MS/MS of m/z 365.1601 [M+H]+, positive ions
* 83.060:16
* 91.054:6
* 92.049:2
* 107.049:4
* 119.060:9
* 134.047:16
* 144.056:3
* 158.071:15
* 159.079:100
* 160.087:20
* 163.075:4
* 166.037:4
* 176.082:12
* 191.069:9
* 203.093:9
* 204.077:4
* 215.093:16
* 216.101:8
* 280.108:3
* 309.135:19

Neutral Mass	364.1535
Formula	C20H20N4O3
Precursor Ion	C20H21N4O3+
Fragments	309.135 C17H17N4O2+, 160.087 C9H10N3+, 159.079 C9H9N3+
Groups	amide, benzene ring, pyridine, imidazole
Smiles	Cc1nccn1-c1ccnc(C(=O)NCCc2ccc3c(c2)OCCO3)c1
Name	N-[2-(2,3-dihydro-1,4-benzodioxin-6-yl)ethyl]-4-(2-methyl-1H-imidazol-1-yl)pyridine-2-carboxamide
Instrument	Orbitrap ID-X
Collision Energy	60% (normalized)
